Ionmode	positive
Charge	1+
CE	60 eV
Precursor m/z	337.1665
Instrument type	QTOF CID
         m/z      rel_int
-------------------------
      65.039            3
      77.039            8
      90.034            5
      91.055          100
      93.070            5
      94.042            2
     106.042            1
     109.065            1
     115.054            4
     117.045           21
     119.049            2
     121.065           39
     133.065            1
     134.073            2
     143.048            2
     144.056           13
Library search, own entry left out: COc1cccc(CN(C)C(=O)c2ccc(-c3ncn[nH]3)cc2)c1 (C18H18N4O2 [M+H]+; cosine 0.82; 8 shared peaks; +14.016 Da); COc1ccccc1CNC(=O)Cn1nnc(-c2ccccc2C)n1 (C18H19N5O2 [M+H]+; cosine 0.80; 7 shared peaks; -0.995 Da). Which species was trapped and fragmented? [M+H]+. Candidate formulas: C12H25F4N2O2P (+0.7 ppm), C19H20N4O2 (+1.8 ppm), C11H21F5N4O2 (+2.3 ppm), C9H18F2N10O2 (+3.0 ppm), C10H23F3N4O5 (-8.4 ppm); 44 CHNOPSFCl formulas within 10 ppm. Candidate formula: C19H20N4O2. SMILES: COc1ccccc1C(C)CNC(=O)c1cccc(-n2cccn2)n1.
